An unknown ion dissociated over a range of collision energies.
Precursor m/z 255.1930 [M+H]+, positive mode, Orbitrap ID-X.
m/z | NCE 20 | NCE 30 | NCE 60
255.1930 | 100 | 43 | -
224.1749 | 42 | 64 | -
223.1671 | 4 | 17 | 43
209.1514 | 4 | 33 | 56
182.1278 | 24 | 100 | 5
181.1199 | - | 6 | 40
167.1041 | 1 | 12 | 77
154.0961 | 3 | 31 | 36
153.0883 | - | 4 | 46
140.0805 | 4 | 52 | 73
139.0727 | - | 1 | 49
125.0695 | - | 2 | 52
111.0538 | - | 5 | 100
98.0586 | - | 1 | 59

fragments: 224.1749 C10H20N6+, 223.1671 C10H19N6+, 209.1514 C9H17N6+, 181.1199 C7H13N6+, 167.1041 C6H11N6+, 154.0961 C5H10N6+, 153.0883 C5H9N6+, 140.0805 C4H8N6+
formula: C11H22N6O
smiles: CCCNc1nc(NCCC)nc(N(C)OC)n1
